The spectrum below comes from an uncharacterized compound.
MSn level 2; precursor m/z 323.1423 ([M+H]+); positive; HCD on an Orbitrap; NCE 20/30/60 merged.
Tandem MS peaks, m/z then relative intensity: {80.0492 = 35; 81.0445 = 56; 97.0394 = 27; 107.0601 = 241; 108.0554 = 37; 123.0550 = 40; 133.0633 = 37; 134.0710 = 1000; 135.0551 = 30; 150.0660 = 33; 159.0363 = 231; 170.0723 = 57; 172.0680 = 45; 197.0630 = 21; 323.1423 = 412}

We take [M+H]+, so the intact neutral weighs 323.1423 - 1.0073 = 322.1350 Da.
Taking C14H16F2N6O from the 21 candidates at 5 ppm (-1.1 ppm error, RDBE 9).
Given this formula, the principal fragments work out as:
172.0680 C7H8F2N3+, loss of C7H9N3O
170.0723 C7H9FN3O+, loss of C7H8FN3
159.0363 C6H5F2N2O+, loss of C8H12N4
134.0710 C7H8N3+, loss of C7H9F2N3O
123.0550 C6H7N2O+, loss of C8H10F2N4
107.0601 C6H7N2+, loss of C8H10F2N4O
81.0445 C4H5N2+, loss of C10H12F2N4O
Fragment-to-structure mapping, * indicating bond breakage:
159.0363 *C(=O)c1cn(C)nc1C(F)F
134.0710 *C1CN(c2cnccn2)C1
81.0445 *c1cnccn1
With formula C14H16F2N6O, the structure that explains the spectrum is CN(C(=O)c1cn(C)nc1C(F)F)C1CN(c2cnccn2)C1.
